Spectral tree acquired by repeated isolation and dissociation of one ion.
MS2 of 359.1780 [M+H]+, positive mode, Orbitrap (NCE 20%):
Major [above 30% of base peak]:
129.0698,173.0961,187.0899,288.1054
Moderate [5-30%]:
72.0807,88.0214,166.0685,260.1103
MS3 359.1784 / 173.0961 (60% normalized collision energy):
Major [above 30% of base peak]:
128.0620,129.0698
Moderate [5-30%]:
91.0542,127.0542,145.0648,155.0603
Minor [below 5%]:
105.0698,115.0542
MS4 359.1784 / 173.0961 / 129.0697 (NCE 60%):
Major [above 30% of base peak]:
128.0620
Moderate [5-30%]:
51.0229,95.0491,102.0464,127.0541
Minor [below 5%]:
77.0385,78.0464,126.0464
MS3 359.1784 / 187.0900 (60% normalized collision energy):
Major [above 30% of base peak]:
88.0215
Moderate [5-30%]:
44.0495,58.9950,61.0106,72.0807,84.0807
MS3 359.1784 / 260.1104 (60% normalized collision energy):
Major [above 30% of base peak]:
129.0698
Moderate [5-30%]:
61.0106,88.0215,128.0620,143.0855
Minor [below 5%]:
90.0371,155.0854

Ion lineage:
C20H27N2O2S+, minus C8H14N2OS gives C12H13O+, minus C2H4O gives C10H9+
C20H27N2O2S+, minus C12H12O gives C8H15N2OS+
C20H27N2O2S+, minus C5H9NO gives C15H18NOS+
- what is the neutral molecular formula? C20H26N2O2S
- Deduced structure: O=C(C1CSCN1C(=O)CC1CCc2ccccc2C1)N1CCCC1
